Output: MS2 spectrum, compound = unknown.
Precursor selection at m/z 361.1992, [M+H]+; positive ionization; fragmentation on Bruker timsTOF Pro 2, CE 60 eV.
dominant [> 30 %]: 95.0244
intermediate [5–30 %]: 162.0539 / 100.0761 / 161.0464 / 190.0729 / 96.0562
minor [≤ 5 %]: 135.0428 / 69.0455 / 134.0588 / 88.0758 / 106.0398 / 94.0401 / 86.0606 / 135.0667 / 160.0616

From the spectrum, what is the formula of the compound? C17H24N6O3. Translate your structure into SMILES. N(C(=O)c1cnn(C(C)(C)C)c1)c1cnn(CC(=O)N2CCOCC2)c1. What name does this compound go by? 1-tert-butyl-N-{1-[2-(morpholin-4-yl)-2-oxoethyl]-1H-pyrazol-4-yl}-1H-pyrazole-4-carboxamide.
